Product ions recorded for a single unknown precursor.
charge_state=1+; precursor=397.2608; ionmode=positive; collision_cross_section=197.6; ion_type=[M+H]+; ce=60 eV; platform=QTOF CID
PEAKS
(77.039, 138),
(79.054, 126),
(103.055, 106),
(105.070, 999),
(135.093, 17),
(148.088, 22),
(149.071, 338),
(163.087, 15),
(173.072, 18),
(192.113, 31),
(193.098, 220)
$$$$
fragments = 193.098 C10H13N2O2+; 192.113 C10H14N3O+; 149.071 C8H9N2O+; 105.070 C8H9+; 103.055 C8H7+; 79.054 C6H7+; 77.039 C6H5+
diagnostic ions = 77.039 = phenyl
formula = C23H32N4O2
rdbe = 10
groups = amide, tertiary amine, benzene ring, pyrazole
smiles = c1cccc(C)c1CN1CCCN(C(=O)c2nn(C)c3c2CC(C)OC3C)CC1
